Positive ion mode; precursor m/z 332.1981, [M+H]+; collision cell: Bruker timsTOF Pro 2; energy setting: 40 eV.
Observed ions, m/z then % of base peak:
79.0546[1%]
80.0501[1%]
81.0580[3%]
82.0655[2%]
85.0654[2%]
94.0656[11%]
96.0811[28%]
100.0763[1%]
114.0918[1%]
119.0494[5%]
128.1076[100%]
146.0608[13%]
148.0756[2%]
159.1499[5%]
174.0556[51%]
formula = C18H25N3O3
smiles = COc1ccc2[nH]c(C(=O)N(C)CC3CC(OC)CN3C)cc2c1
